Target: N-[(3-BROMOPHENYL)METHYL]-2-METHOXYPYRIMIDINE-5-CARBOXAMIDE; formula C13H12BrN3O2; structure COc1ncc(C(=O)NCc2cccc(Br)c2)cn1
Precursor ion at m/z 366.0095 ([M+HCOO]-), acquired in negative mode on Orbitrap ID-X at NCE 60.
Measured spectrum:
Big peaks: 78.9182 [Br-] 95.0244 [C4H3N2O-]. Mid-size peaks: 44.9977 94.0166 [C4H2N2O-] 109.0401 [C5H5N2O-]. Small peaks: 41.9981 [CNO-] 153.0295.
